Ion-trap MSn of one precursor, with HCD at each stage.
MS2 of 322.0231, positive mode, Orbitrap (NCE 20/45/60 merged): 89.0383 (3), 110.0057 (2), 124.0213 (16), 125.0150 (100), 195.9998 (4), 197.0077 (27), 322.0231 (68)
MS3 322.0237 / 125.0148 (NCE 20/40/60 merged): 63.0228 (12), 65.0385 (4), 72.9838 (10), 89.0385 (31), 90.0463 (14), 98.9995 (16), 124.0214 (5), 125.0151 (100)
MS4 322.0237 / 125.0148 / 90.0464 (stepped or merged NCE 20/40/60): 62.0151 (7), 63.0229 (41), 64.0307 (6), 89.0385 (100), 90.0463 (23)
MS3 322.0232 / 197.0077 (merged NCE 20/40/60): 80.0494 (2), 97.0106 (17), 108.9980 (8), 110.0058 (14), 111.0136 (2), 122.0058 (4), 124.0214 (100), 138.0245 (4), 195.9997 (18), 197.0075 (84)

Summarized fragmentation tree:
C14H13ClN3S2+, minus C7H7N3S2 gives C7H6Cl+, minus Cl gives C7H6+
C14H13ClN3S2+, minus C7H6Cl gives C7H7N3S2+
What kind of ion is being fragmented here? [M+H]+. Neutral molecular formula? C14H12ClN3S2. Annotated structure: c1(SCc2ccccc2Cl)nnc(-c2cccs2)n1C.
